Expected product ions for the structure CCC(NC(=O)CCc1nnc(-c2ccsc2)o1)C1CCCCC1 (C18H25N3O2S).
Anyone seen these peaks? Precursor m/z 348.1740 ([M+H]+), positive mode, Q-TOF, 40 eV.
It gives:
strong (>30%): 136.022 207.023
medium (5-30%): 69.070 83.086 110.991 137.020 165.012 179.028 206.039 209.020 224.050
weak (<5%): 109.011 110.007 153.013 178.043
CCS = 193.3
